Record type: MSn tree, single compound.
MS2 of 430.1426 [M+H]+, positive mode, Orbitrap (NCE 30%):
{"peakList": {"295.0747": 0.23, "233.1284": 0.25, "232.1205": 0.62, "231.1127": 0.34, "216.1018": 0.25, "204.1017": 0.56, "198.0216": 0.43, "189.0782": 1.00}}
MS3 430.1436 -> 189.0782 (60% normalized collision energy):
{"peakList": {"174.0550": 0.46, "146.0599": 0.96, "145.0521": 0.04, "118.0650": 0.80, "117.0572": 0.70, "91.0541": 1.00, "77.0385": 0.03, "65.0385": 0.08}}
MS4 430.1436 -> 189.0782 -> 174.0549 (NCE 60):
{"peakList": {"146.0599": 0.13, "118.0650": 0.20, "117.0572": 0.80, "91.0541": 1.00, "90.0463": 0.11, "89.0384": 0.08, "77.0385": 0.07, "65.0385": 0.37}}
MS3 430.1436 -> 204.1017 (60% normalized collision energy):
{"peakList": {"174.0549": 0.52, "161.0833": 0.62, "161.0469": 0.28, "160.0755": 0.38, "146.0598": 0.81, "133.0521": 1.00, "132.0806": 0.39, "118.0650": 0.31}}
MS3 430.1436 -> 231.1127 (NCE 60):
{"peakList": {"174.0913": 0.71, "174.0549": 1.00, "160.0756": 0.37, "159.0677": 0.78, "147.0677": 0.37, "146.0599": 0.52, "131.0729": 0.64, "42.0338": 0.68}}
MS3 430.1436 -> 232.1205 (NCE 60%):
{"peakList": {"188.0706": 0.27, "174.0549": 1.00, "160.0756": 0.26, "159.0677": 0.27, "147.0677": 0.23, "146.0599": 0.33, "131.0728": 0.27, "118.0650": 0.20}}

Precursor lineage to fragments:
C21H24N3O5S+ -(C10H13N2O3S)-> C11H11NO2+ -(CH3)-> C10H8NO2+
C21H24N3O5S+ -(C9H10N2O3S)-> C12H14NO2+
C21H24N3O5S+ -(C8H9NO3S)-> C13H15N2O2+
C21H24N3O5S+ -(C8H8NO3S)-> C13H16N2O2+
Q: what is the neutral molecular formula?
C21H23N3O5S
Annotation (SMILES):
COc1ccc2c(c1)C1(CCN(S(=O)(=O)c3ccc(NC(C)=O)cc3)C1)C(=O)N2C
Name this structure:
N-[4-({5-METHOXY-1-METHYL-2-OXO-1,2-DIHYDROSPIRO[INDOLE-3,3'-PYRROLIDIN]-1'-YL}SULFONYL)PHENYL]ACETAMIDE
